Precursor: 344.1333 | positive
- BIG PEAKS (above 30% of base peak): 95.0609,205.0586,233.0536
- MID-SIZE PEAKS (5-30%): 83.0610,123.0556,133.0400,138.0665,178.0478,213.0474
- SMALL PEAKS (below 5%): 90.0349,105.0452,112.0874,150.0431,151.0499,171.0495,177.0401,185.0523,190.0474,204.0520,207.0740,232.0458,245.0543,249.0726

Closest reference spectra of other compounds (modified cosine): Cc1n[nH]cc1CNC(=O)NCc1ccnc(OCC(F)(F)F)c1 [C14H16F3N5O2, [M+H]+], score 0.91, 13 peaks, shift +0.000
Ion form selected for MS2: [M+H]+
What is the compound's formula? C14H16F3N5O2
Can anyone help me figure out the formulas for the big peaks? 233.0536 C9H8F3N2O2+; 213.0474 C9H7F2N2O2+; 205.0586 C8H8F3N2O+; 138.0665 C6H8N3O+; 133.0400 C7H5N2O+; 123.0556 C6H7N2O+; 95.0609 C5H7N2+; 83.0610 C4H7N2+
Deduced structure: Cn1cc(CNC(=O)NCc2ccnc(OCC(F)(F)F)c2)cn1
State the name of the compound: 3-[(1-methyl-1H-pyrazol-4-yl)methyl]-1-{[2-(2,2,2-trifluoroethoxy)pyridin-4-yl]methyl}urea
Instrument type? Bruker timsTOF Pro 2
Energy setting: 40 eV
CCS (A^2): 168.3
